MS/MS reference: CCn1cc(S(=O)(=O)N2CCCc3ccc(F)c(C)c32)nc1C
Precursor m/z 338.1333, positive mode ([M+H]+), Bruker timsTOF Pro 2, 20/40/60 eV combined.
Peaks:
165.0961: 100;
164.0881: 50 (C10H11FN+);
338.1337: 22 (C16H21FN3O2S+);
150.0723: 15 (C9H9FN+);
149.0647: 6;
148.0576: 3;
135.0499: 2;
136.0602: 2
